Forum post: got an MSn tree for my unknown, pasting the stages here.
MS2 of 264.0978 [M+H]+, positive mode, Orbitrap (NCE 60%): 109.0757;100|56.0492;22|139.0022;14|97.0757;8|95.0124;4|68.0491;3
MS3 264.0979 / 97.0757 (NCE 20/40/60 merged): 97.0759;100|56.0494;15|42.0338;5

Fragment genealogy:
C12H14N3O4+, minus C7H5NO4 gives C5H9N2+
Which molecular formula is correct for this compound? C12H13N3O4
SMILES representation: Cc1c(CNC(=O)c2ccc(C(=O)O)o2)cnn1C
